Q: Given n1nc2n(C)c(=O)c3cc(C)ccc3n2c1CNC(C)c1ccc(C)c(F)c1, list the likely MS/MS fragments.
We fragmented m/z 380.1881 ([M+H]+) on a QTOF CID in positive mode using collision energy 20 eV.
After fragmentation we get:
137.0766	21
215.0935	29
227.0933	73
244.1199	100
380.1887	6
CCS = 184.2
